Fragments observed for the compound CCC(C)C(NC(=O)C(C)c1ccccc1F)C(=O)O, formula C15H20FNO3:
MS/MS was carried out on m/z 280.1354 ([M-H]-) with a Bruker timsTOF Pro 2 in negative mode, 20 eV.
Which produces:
123.062 = 4
130.087 = 100
146.061 = 6
216.139 = 18
260.130 = 2
280.135 = 96
